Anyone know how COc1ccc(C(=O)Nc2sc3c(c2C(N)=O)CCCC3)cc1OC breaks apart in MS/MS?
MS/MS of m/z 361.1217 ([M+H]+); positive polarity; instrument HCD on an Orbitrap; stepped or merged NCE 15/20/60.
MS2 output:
[79.0540,5] "C6H7+"
[95.0490,4] "C6H7O+"
[109.0647,3] "C7H9O+"
[122.0361,5] "C7H6O2+"
[137.0597,3] "C8H9O2+"
[155.0703,14]
[165.0548,100] "C9H9O3+"
[344.0953,39] "C18H18NO4S+"
